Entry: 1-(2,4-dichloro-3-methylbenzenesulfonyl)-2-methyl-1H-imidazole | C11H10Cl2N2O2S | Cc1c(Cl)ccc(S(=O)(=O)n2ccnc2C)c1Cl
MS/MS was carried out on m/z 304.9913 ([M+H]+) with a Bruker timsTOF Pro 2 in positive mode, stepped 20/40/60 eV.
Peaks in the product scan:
strong (>30%): 158.977 [C7H5Cl2+] 304.992 [C11H11Cl2N2O2S+] 222.939 [C7H5Cl2O2S+] 123.000 [C7H4Cl+]
medium (5-30%): 174.972 89.039 [C7H5+] 186.983 99.000 132.961 111.000 [C6H4Cl+]
weak (<5%): 206.944 [C7H5Cl2OS+] 146.977 [C6H5Cl2+] 82.053 [C4H6N2+] 96.985 81.046 [C4H5N2+]
